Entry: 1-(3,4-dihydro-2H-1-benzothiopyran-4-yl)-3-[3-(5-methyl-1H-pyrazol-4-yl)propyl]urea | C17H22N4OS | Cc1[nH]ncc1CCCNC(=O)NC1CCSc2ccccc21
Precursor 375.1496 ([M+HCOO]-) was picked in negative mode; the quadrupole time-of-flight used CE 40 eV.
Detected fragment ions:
Short (up to 5%) at m/z 134.0052 [C7H4NS-]; 136.0265.
Medium (5 to 30%) at m/z 109.0111 [C6H5S-]; 134.0256; 136.0210 [C7H6NS-].
Tall (over 30%) at m/z 164.0548 [C9H10NS-].
